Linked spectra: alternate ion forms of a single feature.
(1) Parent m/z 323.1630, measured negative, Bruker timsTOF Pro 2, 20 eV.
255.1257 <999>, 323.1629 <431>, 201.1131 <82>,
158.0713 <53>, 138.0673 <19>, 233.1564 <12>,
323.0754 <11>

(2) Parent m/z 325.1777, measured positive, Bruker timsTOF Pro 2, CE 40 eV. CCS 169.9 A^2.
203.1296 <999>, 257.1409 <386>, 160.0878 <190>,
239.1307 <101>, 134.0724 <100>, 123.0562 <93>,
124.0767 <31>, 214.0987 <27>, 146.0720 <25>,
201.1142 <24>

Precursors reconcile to 324.1703 from 323.1630 as [M-H]-; 324.1704 from 325.1777 as [M+H]+.
1. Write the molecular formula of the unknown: C17H20N6O
2. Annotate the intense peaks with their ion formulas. from the [M-H]- precursor, 255.1257 C14H15N4O-; 201.1131 C11H13N4-; 158.0713 C9H8N3-
3. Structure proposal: O=C(CCn1cccn1)N1CCN(c2nc3ccccc3[nH]2)CC1
